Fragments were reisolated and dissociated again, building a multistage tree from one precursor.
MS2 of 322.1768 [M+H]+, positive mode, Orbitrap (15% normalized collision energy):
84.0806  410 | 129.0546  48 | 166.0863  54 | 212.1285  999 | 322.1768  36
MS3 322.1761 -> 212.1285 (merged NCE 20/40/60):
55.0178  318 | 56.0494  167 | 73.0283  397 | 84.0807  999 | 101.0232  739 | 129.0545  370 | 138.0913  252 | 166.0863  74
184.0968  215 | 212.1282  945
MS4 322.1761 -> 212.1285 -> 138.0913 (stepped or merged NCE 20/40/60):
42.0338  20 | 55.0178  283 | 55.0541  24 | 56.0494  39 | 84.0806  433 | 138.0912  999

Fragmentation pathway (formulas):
C16H24N3O4+ -(C5H6N2O)-> C11H18NO3+ -(C3H6O2)-> C8H12NO+
Determine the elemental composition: C16H23N3O4. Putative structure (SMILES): CCOC(=O)CCC(=O)N1CCCC(Oc2ccnc(C)n2)C1.
